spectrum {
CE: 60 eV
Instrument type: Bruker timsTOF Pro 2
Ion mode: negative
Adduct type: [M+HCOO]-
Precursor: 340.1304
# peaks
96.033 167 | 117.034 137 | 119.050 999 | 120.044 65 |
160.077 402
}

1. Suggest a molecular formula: C17H17N3O2
2. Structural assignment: CC(NC(=O)NCc1cccnc1)c1cc2ccccc2o1
